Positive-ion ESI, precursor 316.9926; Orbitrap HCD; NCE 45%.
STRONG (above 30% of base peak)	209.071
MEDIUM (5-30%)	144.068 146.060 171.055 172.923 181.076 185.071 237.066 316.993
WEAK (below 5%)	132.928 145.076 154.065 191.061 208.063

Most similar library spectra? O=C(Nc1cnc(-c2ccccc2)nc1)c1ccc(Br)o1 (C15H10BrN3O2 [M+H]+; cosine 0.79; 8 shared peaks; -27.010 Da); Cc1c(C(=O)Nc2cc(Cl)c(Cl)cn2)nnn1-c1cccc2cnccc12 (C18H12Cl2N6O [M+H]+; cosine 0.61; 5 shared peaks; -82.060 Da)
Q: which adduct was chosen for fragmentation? [M+H]+
Assigned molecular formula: C14H9BrN2O2
What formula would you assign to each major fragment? 237.066 C14H9N2O2+, 209.071 C13H9N2O+, 172.923 C5H2BrO2+, 171.055 C10H7N2O+, 144.068 C9H8N2+
Compound: 5-bromo-N-(5-quinolinyl)-2-furamide
Proposed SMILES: O=C(Nc1cccc2ncccc12)c1ccc(Br)o1
